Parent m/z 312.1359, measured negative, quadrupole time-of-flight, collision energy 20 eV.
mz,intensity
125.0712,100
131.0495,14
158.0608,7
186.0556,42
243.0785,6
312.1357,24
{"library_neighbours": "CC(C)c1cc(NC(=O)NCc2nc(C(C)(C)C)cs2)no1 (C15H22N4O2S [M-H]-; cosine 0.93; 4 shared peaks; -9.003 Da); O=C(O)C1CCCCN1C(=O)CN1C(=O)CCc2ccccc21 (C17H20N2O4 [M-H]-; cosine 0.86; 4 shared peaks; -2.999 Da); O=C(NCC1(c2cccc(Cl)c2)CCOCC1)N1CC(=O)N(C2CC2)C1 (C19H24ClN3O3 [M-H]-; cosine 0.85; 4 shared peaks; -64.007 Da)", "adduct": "[M-H]-", "neutral_mass": "313.1426", "candidate_formulas": "C9H21ClFN7O2 (+0.8 ppm), C17H19N3O3 (+1.7 ppm), C14H26ClF2NS (-3.4 ppm), C9H23N5O5S (+3.8 ppm); 35 CHNOPSFCl formulas within 10 ppm", "formula": "C17H19N3O3", "fragments": "243.0785 C13H11N2O3-, 186.0556 C11H8NO2-, 158.0608 C10H8NO-, 131.0495 C9H7O-, 125.0712 C6H9N2O-", "smiles": "Cc1c(CNC(=O)N2CC(=O)N(C3CC3)C2)oc2ccccc12"}
